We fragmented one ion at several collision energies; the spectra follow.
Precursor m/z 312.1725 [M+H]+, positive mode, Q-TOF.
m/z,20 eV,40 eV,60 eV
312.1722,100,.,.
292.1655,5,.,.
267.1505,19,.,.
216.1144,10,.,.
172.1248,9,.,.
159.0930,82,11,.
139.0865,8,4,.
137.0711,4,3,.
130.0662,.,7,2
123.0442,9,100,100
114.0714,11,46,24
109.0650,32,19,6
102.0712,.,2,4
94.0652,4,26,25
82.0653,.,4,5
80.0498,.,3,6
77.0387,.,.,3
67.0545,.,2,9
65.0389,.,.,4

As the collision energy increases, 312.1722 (C15H23FN3O3+) gives way to 123.0442 (C7H7O2+) as the dominant ion.
Anyone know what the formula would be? C15H22FN3O3. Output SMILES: Cc1cc(C)c(C(=O)N(C)CC2CC(F)CN2CC(N)=O)o1.
